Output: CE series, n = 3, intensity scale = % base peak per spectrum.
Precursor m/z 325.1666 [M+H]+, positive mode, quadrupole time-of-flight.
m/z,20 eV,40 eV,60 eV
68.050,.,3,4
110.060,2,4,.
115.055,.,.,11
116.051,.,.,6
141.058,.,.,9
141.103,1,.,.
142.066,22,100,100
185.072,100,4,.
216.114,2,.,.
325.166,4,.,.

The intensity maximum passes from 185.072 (C11H9N2O+) at low energy to 142.066 (C10H8N+) at high energy.
- Peak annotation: 185.072 C11H9N2O+; 142.066 C10H8N+
- Chemical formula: C18H20N4O2
- Give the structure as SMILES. c1(C)onc(C)c1CN(C)C(=O)NCc1cccc2cccnc12
